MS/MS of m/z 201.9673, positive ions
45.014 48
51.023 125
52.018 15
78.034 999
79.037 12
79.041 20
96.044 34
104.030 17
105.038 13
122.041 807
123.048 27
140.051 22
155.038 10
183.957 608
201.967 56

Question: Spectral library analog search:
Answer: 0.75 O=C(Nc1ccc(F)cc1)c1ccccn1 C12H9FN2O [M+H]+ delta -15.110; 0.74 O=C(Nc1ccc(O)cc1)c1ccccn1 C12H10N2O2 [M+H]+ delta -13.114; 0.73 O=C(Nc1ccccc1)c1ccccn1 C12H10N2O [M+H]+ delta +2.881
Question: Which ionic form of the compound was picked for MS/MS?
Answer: [M+H]+
Question: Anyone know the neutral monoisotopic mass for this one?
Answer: 200.9597
Question: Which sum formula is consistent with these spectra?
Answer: C5H5BBrNO2
Question: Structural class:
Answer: Organoheterocyclic compounds > Pyridines and derivatives > Halopyridines
Question: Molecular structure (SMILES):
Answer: OB(O)c1ccc(Br)nc1
Question: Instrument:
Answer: Orbitrap ID-X
Question: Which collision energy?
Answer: NCE 60%
